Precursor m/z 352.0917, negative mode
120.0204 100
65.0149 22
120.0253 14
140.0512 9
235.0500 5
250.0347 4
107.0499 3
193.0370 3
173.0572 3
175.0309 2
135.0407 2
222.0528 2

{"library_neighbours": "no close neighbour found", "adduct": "[M-H]-", "formula": "C16H14F3N3O3", "name": "5-[methyl({1-[3-(trifluoromethyl)phenyl]ethyl})carbamoyl]pyrazine-2-carboxylic acid", "smiles": "CC(c1cccc(C(F)(F)F)c1)N(C)C(=O)c1cnc(C(=O)O)cn1", "instrument": "Bruker timsTOF Pro 2", "collision_energy": "60 eV", "ccs": "190.3"}
